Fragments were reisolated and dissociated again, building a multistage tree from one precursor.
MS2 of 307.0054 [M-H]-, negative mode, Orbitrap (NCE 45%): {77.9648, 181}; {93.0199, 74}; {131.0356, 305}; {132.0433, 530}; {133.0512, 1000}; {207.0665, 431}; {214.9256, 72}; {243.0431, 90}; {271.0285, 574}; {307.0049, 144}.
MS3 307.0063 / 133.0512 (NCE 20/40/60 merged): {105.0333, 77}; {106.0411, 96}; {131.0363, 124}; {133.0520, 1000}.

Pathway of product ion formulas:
C12H8ClN4O2S-, minus C6H3ClO2S gives C6H5N4-
Elemental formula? C12H9ClN4O2S. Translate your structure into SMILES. O=S(=O)(Nc1cccn2ncnc12)c1ccccc1Cl.
